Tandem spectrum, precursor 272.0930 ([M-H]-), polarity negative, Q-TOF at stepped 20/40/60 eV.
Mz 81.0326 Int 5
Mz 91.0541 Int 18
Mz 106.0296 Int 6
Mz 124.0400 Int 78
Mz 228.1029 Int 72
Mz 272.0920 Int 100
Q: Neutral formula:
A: C15H15NO4
Q: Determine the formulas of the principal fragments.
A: 228.1029 C14H14NO2-, 124.0400 C6H6NO2-, 106.0296 C6H4NO-, 91.0541 C7H7-, 81.0326 C5H5O-
Q: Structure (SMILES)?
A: Cc1occc1C(=O)NCCc1cccc(C(=O)O)c1
